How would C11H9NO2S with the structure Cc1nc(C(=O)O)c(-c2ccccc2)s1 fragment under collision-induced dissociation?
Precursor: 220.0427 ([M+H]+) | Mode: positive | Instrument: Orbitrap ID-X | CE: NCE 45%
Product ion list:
Big peaks (>30%): 133.0106 | Mid-size peaks (5-30%): 58.9949	89.0385	151.0212	161.0055	174.0373	202.0322	220.0428
